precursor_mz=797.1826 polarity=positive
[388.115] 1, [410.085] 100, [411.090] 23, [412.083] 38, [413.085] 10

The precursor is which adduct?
[2M+Na]+
Composition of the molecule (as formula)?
C17H17ClF3N3O2
How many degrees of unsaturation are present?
9
MS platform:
Bruker timsTOF Pro 2
Which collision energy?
40 eV
CCS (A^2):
286.4
